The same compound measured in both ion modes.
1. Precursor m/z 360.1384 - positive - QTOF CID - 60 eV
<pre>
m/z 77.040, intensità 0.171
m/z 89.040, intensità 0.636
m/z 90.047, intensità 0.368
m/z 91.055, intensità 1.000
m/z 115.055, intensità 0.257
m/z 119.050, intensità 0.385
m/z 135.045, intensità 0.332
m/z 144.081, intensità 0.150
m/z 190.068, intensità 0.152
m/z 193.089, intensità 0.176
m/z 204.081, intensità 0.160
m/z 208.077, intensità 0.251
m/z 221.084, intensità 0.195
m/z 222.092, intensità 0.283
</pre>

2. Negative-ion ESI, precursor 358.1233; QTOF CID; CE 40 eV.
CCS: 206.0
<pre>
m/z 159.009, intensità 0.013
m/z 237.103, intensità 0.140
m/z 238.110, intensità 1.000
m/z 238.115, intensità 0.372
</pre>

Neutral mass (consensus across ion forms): 359.1311 from 360.1384 as [M+H]+, 359.1306 from 358.1233 as [M-H]-
FORMULA	C18H21N3O3S
FRAGMENTS	from the [M+H]+ precursor, 222.092 C15H12NO+; 119.050 C8H7O+; 91.055 C7H7+; 90.047 C7H6+; 89.040 C7H5+
NAME	3-(aminomethyl)-N-[3-(cyclopropylsulfamoyl)-4-methylphenyl]benzamide
SMILES	Cc1ccc(NC(=O)c2cccc(CN)c2)cc1S(=O)(=O)NC1CC1
